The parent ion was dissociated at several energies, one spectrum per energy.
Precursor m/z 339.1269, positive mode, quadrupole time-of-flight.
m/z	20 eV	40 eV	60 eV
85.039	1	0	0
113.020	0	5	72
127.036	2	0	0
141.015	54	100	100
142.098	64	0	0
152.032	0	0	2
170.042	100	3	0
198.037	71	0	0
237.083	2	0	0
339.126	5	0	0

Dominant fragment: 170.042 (C8H6F2NO+) at low energy, 141.015 (C7H3F2O+) at high energy.
Question: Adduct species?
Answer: [M+H]+
Question: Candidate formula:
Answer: C15H16F2N4O3
Question: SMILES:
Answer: n1oc(C(C)N(C)C(=O)CNC(=O)c2cc(F)cc(F)c2)nc1C
